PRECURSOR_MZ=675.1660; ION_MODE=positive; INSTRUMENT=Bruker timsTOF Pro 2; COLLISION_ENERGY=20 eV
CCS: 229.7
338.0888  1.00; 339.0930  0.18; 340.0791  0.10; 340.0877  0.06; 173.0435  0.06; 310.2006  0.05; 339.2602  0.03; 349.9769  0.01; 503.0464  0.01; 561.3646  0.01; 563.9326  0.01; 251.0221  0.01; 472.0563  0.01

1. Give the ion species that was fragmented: [2M+H]+
2. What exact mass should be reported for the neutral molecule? 337.0806
3. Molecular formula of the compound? C16H19NO3S2
